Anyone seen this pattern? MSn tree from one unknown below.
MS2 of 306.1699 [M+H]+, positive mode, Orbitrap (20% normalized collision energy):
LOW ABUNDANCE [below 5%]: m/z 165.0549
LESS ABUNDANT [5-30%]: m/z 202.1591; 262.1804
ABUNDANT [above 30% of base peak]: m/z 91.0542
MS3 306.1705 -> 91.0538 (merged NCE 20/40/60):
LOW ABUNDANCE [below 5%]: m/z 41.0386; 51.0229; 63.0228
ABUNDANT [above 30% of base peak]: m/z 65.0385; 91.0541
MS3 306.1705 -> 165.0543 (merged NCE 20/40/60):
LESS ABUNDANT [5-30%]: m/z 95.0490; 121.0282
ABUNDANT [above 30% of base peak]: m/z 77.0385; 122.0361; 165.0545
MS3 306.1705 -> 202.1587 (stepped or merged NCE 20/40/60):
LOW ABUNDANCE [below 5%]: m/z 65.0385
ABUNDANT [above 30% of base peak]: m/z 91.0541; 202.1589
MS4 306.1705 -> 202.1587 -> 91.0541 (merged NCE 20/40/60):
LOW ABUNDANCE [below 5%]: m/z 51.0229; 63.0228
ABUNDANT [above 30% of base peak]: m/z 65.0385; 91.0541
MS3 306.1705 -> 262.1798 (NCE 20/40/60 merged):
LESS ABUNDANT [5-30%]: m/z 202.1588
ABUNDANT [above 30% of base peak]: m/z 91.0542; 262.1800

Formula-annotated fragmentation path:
C17H24NO4+ -(C10H17NO4)-> C7H7+
C17H24NO4+ -(C8H15NO)-> C9H9O3+
C17H24NO4+ -(C3H4O4)-> C14H20N+ -(C7H13N)-> C7H7+
C17H24NO4+ -(CO2)-> C16H24NO2+
{"formula": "C17H23NO4", "smiles": "COC(=O)C(NC(=O)OCc1ccccc1)C1CCCCC1"}
